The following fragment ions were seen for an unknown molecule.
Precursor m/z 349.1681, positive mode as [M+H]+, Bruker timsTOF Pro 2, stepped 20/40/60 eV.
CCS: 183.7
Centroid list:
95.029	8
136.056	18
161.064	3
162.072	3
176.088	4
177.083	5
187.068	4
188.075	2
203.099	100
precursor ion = C17H22FN4O3+
fragments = 203.099 C12H12FN2+, 187.068 C11H8FN2+, 177.083 C10H10FN2+, 95.029 C6H4F+
formula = C17H21FN4O3
rdbe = 9
groups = amide, carbamate, benzene ring, pyrazole, aryl fluoride
smiles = CCOC(=O)NCC(=O)NC(C)c1cnn(-c2ccc(F)cc2)c1C
